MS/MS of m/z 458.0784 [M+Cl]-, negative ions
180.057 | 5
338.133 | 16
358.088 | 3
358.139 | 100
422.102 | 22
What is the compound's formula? C19H22FN3O3S2. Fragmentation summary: 422.102 C19H21FN3O3S2-, 358.139 C19H21FN3OS-, 338.133 C19H20N3OS-. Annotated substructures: amide, aniline nitrogen, sulfonamide, thioether, benzene ring, aryl fluoride. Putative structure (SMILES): CC(C)Sc1ccc(CC(=O)Nc2cc3c(cc2F)N(C)S(=O)(=O)N3C)cc1. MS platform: Orbitrap ID-X. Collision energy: NCE 20.
